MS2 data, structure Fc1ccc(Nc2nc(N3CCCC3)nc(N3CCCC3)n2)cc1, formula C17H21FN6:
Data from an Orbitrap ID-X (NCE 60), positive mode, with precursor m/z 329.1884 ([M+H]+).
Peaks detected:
55.029/0.16;55.054/0.09 C4H7+;70.065/0.53 C4H8N+;72.081/0.25 C4H10N+;97.076/1.00;122.071/0.60;162.046/0.19;164.062/0.15
233.120/0.47;287.142/0.10 C14H16FN6+;327.173/0.12;329.188/0.73 C17H22FN6+
